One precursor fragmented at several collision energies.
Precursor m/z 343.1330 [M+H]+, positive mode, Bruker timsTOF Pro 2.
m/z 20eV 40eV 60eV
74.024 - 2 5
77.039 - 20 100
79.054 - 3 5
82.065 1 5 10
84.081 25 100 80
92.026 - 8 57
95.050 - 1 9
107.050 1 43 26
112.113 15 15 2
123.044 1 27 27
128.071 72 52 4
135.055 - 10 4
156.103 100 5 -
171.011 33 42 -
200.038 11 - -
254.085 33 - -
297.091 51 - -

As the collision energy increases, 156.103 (C8H14NO2+) gives way to 77.039 (C6H5+) as the dominant ion.
Write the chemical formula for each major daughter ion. 297.091 C13H17N2O4S+, 254.085 C12H16NO3S+, 200.038 C8H10NO3S+, 171.011 C7H7O3S+, 156.103 C8H14NO2+, 128.071 C6H10NO2+, 123.044 C7H7O2+, 112.113 C7H14N+. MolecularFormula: C15H22N2O5S. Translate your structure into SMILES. CCOC(=O)N1CCC(NS(=O)(=O)c2ccc(OC)cc2)CC1.
